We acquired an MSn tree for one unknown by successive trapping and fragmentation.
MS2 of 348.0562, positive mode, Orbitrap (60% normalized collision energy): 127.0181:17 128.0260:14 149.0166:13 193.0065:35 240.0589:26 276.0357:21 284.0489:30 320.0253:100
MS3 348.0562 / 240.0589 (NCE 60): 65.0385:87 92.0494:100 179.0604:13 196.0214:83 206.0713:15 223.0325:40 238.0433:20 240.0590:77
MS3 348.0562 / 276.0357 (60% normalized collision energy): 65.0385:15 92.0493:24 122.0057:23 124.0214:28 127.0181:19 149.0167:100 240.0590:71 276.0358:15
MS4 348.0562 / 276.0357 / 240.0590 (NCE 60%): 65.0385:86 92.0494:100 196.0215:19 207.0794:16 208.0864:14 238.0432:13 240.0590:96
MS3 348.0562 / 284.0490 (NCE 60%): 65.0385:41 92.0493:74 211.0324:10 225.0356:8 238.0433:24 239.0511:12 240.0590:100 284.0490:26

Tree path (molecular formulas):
C16H15ClN3O2S+, minus C3H5ClO2 gives C13H10N3S+
C16H15ClN3O2S+, minus C3H4O2 gives C13H11ClN3S+, minus ClH gives C13H10N3S+
C16H15ClN3O2S+, minus C2H5Cl gives C14H10N3O2S+
Question: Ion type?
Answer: [M+H]+
Question: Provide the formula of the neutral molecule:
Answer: C16H14ClN3O2S
Question: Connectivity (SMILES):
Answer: CCOC(=O)c1sc2ncnc(Nc3ccc(Cl)cc3)c2c1C
Question: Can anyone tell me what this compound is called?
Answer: ethyl 4-(4-chloroanilino)-5-methylthieno[2,3-d]pyrimidine-6-carboxylate
